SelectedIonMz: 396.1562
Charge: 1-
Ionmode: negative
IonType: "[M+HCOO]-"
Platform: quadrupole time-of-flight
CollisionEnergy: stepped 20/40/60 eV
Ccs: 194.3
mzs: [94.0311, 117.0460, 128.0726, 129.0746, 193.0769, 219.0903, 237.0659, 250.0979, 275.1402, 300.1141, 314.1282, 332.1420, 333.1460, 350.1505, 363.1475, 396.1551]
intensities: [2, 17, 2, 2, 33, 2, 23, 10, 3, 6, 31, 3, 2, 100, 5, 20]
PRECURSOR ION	C21H22N3O5-
FRAGMENTS	350.1505 C20H20N3O3-, 314.1282 C20H16N3O-, 193.0769 C13H9N2-
FORMULA	C20H21N3O3
RDBE	12
GROUPS	amide; alcohol; benzene ring; piperidine; imidazole
SMILES	O=C(c1ccc(-n2cnc3ccccc32)cc1)N1CCCC(O)(CO)C1
